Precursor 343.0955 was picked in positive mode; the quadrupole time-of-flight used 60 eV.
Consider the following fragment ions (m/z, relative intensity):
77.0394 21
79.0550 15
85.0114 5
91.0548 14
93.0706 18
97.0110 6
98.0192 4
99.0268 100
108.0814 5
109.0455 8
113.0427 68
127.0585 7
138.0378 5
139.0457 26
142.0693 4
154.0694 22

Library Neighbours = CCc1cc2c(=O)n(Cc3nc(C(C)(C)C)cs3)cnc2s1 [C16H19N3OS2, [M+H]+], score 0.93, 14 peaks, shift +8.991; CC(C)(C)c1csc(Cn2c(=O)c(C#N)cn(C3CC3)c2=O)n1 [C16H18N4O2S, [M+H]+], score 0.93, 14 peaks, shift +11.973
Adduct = [M+H]+
Formula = C15H19FN2O2S2
Rdbe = 7
Name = N-[(4-tert-butyl-1,3-thiazol-2-yl)methyl]-2-fluoro-6-methylbenzene-1-sulfonamide
Smiles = O=S(=O)(NCc1nc(C(C)(C)C)cs1)c1c(C)cccc1F
